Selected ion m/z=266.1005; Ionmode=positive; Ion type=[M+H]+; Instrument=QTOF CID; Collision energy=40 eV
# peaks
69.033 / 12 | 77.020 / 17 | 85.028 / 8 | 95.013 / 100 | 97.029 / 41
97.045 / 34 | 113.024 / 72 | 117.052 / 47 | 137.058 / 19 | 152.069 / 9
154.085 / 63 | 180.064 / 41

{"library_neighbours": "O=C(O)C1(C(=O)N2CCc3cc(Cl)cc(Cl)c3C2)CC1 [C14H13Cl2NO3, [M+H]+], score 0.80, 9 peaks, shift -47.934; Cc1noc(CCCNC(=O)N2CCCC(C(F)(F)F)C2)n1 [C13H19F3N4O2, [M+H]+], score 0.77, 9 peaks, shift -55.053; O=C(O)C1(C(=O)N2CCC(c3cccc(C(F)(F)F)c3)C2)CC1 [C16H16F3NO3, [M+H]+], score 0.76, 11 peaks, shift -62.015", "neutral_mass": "265.0926", "candidate_formulas": "C11H14F3NO3 (+2.4 ppm), C13H15NO5 (-6.8 ppm), C9H14ClF2N5 (+10.0 ppm); 18 CHNOPSFCl formulas within 10 ppm", "formula": "C11H14F3NO3", "fragments": "180.064 C7H9F3NO+, 154.085 C6H11F3N+, 117.052 C6H7F2+, 113.024 C5H5O3+, 95.013 C5H3O2+", "smiles": "O=C(O)C1(C(=O)N2CCCC(C(F)(F)F)C2)CC1", "name": "1-[3-(trifluoromethyl)piperidine-1-carbonyl]cyclopropane-1-carboxylic acid"}
